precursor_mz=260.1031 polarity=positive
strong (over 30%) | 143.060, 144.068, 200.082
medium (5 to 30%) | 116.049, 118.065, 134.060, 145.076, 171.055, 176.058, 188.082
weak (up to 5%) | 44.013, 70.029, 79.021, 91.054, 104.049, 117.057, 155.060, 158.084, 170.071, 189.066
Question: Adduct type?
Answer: [M+H]+
Question: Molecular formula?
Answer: C13H13N3O3
Question: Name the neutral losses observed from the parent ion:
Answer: C2H4O2 (acetic acid) to 200.082
Question: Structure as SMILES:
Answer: O=C(O)CCNC(=O)c1cccc(-n2ccnc2)c1
Question: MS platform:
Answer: Orbitrap ID-X
Question: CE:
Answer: NCE 60
